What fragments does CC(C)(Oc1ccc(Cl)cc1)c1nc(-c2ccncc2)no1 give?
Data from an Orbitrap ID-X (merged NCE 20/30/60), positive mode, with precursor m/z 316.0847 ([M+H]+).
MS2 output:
- Abundant (above 30% of base peak): 189.090 [C10H11N3O+], 105.045
- Less abundant (5-30%): 188.082 [C10H10N3O+], 174.066 [C9H8N3O+]
- Low abundance (below 5%): 121.040, 316.085 [C16H15ClN3O2+], 120.056 [C6H6N3+], 160.087 [C9H10N3+]
